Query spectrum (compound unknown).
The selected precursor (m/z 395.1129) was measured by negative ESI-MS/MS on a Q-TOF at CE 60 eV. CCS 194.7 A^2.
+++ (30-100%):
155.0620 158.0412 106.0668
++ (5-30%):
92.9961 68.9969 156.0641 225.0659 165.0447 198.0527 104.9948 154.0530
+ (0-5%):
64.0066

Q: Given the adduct [M-H]-, what is the neutral mass? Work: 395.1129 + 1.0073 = 396.1202 Da.
171 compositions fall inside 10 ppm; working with C21H15F3N4O (+1.0 ppm; RDBE 15).
Which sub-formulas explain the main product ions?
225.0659 C11H8F3N2-, loss of C10H6N2O
165.0447 C11H5N2-, loss of C10H9F3N2O
155.0620 C10H7N2-, loss of C11H7F3N2O
154.0530 C10H6N2-, loss of C11H8F3N2O
68.9969 CF3-, loss of C20H14N4O
Final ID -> Cc1ccccc1-n1ncc(C(=O)Nc2ccc3ncccc3c2)c1C(F)(F)F | C21H15F3N4O
